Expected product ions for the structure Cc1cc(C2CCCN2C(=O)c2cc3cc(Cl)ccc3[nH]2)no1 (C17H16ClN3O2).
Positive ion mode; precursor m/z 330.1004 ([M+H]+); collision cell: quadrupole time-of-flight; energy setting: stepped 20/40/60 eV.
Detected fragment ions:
153.1027, 1.00 | 178.0058, 0.54 | 70.0651, 0.39
122.9999, 0.30 | 150.0108, 0.19 | 179.0818, 0.18
